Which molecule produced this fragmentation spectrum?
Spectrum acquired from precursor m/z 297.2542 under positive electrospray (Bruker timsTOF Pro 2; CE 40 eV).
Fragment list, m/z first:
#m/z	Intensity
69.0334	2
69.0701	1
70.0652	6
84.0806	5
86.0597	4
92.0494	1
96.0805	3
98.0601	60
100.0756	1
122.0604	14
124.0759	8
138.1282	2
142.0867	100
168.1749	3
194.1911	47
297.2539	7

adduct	[M+H]+
neutral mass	296.2464
precursor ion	C17H33N2O2+
fragments	194.1911 C13H24N+; 142.0867 C7H12NO2+; 124.0759 C7H10NO+; 122.0604 C7H8NO+; 98.0601 C5H8NO+
diagnostic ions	70.0652 = pyrrolinium (proline/pyrrolidine immonium)
formula	C17H32N2O2
rdbe	3
groups	lactam; alcohol; tertiary amine
smiles	CC(C)(C)C1CCCN(CC(O)CN2CCCC2=O)CC1
